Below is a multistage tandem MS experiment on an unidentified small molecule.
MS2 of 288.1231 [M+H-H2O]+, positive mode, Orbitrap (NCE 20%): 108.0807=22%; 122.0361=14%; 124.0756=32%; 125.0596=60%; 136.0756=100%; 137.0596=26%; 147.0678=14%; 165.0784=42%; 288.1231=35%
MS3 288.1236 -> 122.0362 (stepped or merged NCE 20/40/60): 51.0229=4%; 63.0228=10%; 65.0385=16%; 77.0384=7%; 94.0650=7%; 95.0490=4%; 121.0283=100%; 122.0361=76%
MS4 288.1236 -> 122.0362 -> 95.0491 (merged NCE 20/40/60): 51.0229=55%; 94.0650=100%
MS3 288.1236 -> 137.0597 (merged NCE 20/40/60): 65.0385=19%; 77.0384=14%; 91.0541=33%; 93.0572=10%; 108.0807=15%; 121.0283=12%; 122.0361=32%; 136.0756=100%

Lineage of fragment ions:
C16H18NO4+ -(C9H12NO2)-> C7H6O2+
C16H18NO4+ -(C8H9NO2)-> C8H9O2+
FORMULA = C16H19NO5
SMILES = COc1ccccc1OCC(=O)NCC(C)(O)c1ccco1
